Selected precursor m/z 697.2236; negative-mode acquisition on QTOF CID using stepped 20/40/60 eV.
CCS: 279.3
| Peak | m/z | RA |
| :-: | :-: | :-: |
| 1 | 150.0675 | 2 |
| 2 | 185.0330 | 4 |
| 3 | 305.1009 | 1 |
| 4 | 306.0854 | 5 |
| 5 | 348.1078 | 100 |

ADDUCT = [2M-H]-
FORMULA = C16H14F3N5O
SMILES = N#Cc1ccc(C(F)(F)F)c(N2CCC(c3cc(O)nc(N)n3)C2)c1
NAME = 3-[3-(2-amino-6-hydroxypyrimidin-4-yl)pyrrolidin-1-yl]-4-(trifluoromethyl)benzonitrile
